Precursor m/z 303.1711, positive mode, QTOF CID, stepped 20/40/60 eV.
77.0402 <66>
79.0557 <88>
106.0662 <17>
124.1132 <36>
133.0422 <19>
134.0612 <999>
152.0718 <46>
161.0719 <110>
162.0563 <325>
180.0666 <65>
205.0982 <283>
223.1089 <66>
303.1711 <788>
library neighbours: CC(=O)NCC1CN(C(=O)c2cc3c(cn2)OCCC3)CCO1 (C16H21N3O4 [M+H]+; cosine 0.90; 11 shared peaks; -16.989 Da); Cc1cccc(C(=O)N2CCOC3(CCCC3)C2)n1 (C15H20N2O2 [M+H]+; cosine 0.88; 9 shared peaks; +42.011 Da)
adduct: [M+H]+
candidate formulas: C8H24FN6O3P (+2.2 ppm), C17H22N2O3 (+2.6 ppm), C10H19FN8O2 (+7.7 ppm), C14H26N2O3S (-8.6 ppm); 21 CHNOPSFCl formulas within 10 ppm
formula: C17H22N2O3
fragments: 205.0982 C11H13N2O2+, 162.0563 C9H8NO2+, 134.0612 C8H8NO+
rdbe: 8
smiles: C1CCc2cc(C(=O)N3CCOCC4(CCC4)C3)ncc2O1
